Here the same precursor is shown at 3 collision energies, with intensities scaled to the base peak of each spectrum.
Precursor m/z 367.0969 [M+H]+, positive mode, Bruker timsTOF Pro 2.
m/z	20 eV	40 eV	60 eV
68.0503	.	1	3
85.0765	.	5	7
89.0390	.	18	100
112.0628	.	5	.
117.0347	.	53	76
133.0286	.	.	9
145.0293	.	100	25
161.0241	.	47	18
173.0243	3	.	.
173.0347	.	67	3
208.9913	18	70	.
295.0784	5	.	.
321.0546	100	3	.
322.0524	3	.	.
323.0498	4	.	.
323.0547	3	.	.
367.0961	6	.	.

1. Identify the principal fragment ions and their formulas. 321.0546 C14H13N2O5S+; 208.9913 C9H5O4S+; 145.0293 C9H5O2+; 117.0347 C8H5O+
2. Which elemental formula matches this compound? C16H18N2O6S
3. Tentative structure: C(C)OC(=O)N1CCN(S(=O)(=O)c2ccc3oc(=O)ccc3c2)CC1
4. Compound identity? ethyl 4-[(2-oxo-2H-chromen-6-yl)sulfonyl]piperazine-1-carboxylate
